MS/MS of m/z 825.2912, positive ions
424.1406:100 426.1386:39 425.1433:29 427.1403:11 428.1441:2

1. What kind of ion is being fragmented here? [2M+Na]+
2. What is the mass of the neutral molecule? 401.1506
3. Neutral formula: C21H24ClN3O3
4. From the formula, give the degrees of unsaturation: 11
5. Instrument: Bruker timsTOF Pro 2
6. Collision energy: 20/40/60 eV combined
7. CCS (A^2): 278.9
